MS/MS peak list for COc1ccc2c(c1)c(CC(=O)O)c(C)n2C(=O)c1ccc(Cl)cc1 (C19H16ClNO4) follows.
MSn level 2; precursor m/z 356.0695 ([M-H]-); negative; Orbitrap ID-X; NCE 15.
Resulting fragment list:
# Dominant
312.0785 [C18H15ClNO2-]
# Intermediate
270.0680 [C16H13ClNO-]; 297.0551 [C17H12ClNO2-]
# Minor
269.0239; 269.0603; 272.0471
